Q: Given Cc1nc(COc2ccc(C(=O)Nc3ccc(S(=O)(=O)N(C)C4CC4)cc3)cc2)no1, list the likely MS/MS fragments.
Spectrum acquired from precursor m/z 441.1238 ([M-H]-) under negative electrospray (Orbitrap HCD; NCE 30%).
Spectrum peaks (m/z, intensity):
344.083 100 C17H16N2O4S-
343.076 80 C17H15N2O4S-
345.091 20 C17H17N2O4S-
441.125 11 C21H21N4O5S-
225.070 9 C10H13N2O2S-
307.096 6
83.024 3 C3H3N2O-
211.063 3
93.034 2 C6H5O-
